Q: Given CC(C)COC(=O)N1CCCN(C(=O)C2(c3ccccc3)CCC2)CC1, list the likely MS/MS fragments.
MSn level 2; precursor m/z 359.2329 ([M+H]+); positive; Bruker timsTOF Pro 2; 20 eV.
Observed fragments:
strong (>30%): 131.086 [C10H11+] 359.234 [C21H31N2O3+]
medium (5-30%): 201.160 [C10H21N2O2+] 259.181 [C16H23N2O+] 285.160 [C17H21N2O2+] 303.171 [C17H23N2O3+]
weak (<5%): 103.055 [C8H7+] 127.087 [C6H11N2O+]
